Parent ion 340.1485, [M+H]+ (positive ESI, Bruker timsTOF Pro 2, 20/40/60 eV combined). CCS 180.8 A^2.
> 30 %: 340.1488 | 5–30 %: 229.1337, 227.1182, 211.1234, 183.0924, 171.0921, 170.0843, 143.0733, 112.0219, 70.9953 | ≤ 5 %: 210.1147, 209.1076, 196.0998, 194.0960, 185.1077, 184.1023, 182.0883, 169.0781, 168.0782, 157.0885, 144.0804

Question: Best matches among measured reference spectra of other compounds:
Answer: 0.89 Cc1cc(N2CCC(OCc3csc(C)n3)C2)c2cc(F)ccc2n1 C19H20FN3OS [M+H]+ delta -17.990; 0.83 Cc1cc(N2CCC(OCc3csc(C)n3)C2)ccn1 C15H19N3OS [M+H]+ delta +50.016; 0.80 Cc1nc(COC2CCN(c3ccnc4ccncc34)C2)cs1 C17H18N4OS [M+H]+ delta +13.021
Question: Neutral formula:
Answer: C19H21N3OS
Question: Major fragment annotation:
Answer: 229.1337 C14H17N2O+, 211.1234 C14H15N2+, 171.0921 C11H11N2+, 170.0843 C11H10N2+, 112.0219 C5H6NS+
Question: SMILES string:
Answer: Cc1cc(N2CCC(OCc3csc(C)n3)C2)c2ccccc2n1
Question: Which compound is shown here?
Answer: 2-methyl-4-{3-[(2-methyl-1,3-thiazol-4-yl)methoxy]pyrrolidin-1-yl}quinoline
